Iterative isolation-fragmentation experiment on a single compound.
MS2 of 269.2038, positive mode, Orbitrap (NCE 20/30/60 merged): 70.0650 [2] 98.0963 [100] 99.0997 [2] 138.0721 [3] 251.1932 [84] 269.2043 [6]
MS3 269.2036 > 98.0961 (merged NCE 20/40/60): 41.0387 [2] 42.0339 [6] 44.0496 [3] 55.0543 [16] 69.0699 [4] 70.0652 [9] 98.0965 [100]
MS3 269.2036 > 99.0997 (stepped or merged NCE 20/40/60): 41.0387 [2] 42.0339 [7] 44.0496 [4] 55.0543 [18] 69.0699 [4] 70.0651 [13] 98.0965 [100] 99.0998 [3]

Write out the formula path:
C13H26BN2O3+ -(C7H14BNO3)-> C6H12N+
{"adduct": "[M+H-H2O]+", "formula": "C13H27BN2O4", "name": "Arginase inhibitor 1", "smiles": "NC(CCCCB(O)O)(CCN1CCCCC1)C(=O)O"}
